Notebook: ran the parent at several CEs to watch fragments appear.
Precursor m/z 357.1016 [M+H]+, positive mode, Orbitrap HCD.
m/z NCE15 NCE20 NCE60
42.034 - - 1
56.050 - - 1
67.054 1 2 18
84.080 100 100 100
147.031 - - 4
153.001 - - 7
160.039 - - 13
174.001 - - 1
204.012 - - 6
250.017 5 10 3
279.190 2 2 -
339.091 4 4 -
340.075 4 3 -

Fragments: 84.080 C5H10N+; 67.054 C5H7+
Formula: C17H16N4O3S
Smiles: NC1(c2noc(-c3csc(-c4ccc5c(c4)OCO5)n3)n2)CCCC1
